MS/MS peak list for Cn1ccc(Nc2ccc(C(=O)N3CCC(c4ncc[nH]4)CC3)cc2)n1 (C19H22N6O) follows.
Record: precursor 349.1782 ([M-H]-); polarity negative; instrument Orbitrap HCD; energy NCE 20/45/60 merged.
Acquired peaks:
[349.1781:100]; [172.0873:4]; [157.0644:5]; [150.1034:45]; [133.0770:6]; [121.0769:58]; [106.0539:8]; [41.9982:17]
